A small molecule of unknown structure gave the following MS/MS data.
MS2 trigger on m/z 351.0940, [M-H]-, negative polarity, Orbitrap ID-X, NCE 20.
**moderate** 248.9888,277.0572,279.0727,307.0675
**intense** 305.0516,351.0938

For [M-H]- the neutral molecule weighs 351.0940 + 1.0073 = 352.1013.
56 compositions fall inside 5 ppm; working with C15H20N4O2S2 (-4.2 ppm; RDBE 8).
Explaining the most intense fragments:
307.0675 C13H15N4OS2-, loss of C2H4O
305.0516 C13H13N4OS2-, loss of ethanol (C2H6O)
279.0727 C12H15N4S2-, loss of C3H4O2
277.0572 C12H13N4S2-, loss of C3H6O2
Cleavage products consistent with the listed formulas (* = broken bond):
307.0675 *C(=O)c1sc2nc(SC)nc3c2c1NCN3CCCC
305.0516 *C(=O)c1sc2nc(SC)nc3c2c1NCN3CCCC
279.0727 *c1sc2nc(SC)nc3c2c1NCN3CCCC
277.0572 *c1sc2nc(SC)nc3c2c1NCN3CCCC
Structure: CCCCN1CNc2c(C(=O)OCC)sc3nc(SC)nc1c23 (C15H20N4O2S2).
